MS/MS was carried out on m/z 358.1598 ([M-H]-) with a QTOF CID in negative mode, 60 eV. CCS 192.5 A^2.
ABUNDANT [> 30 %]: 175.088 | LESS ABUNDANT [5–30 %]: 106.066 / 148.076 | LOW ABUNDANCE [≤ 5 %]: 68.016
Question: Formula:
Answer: C19H25N3O2S
Question: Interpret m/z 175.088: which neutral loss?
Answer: C9H13NOS
Question: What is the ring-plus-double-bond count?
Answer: 9
Question: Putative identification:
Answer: rac-(1R,2R,4S)-N-[2-methyl-3-(thiomorpholine-4-carbonyl)phenyl]-7-azabicyclo[2.2.1]heptane-2-carboxamide
Question: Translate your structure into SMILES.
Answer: Cc1c(NC(=O)C2CC3CCC2N3)cccc1C(=O)N1CCSCC1
